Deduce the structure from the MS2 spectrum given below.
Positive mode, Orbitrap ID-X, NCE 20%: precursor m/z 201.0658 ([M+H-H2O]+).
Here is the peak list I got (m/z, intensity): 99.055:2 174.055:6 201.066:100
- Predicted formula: C11H10N2O3
- Substructures: carboxylic acid; benzene ring; pyrazole
- SMILES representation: Cn1cc(Oc2ccccc2C(=O)O)cn1
